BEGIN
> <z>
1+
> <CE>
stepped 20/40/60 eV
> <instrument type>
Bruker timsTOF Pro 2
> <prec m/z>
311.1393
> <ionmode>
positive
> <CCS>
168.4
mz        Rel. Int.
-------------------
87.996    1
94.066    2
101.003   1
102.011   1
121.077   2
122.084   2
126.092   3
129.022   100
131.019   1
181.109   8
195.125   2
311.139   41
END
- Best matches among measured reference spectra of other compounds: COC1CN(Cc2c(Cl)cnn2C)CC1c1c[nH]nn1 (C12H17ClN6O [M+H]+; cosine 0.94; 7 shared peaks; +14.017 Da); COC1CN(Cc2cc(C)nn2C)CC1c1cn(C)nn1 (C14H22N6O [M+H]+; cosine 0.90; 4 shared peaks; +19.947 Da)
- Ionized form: [M+H]+
- Possible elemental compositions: C11H18N8OS (-1.3 ppm), C6H18F4N8S (+2.9 ppm), C13H19ClN6O (+3.7 ppm), C13H24FO5P (-8.1 ppm), C14H24ClFO4 (-8.7 ppm); 40 CHNOPSFCl formulas within 10 ppm
- Molecular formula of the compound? C13H19ClN6O
- What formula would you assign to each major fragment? 181.109 C8H13N4O+, 129.022 C5H6ClN2+
- Compound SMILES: COC1CN(Cc2c(Cl)cnn2C)CC1c1cn(C)nn1
